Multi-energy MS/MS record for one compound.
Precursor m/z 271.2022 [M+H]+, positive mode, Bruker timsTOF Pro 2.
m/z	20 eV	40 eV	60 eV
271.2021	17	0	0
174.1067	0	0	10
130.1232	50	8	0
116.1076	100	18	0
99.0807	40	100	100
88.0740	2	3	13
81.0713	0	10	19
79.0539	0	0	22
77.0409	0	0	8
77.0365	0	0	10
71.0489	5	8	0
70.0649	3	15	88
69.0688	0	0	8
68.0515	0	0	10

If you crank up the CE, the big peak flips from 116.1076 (C6H14NO+) to 99.0807 (C6H11O+).
1. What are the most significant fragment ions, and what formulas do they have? 130.1232 C7H16NO+; 116.1076 C6H14NO+; 99.0807 C6H11O+; 88.0740 C4H10NO+; 81.0713 C6H9+; 79.0539 C6H7+; 70.0649 C4H8N+
2. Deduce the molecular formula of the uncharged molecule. C14H26N2O3
3. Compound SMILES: CC(C)OC1CC(NC(=O)NC2(C)CCCOC2)C1
4. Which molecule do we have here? 1-(3-methyloxan-3-yl)-3-[(1s,3s)-3-(propan-2-yloxy)cyclobutyl]urea
